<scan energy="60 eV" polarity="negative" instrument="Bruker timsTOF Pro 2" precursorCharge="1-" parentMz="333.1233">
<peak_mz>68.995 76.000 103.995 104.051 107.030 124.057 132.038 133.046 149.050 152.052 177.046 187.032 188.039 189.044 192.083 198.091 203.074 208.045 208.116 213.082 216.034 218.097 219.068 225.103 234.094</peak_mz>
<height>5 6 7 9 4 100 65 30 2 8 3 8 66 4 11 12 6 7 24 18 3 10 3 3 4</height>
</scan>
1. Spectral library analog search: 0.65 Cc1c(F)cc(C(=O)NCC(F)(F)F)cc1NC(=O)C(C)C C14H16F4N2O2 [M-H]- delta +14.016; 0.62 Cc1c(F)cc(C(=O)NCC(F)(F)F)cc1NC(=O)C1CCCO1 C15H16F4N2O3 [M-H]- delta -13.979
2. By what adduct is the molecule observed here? [M-H]-
3. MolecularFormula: C15H18F4N2O2
4. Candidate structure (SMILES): Cc1c(F)cc(C(=O)NCC(F)(F)F)cc1NC(=O)C(C)(C)C
